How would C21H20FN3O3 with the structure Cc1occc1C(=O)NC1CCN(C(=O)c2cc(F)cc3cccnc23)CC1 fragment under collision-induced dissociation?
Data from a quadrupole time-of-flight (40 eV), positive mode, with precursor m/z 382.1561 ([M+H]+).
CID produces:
174.0357 (100), 109.0290 (20), 146.0408 (9)
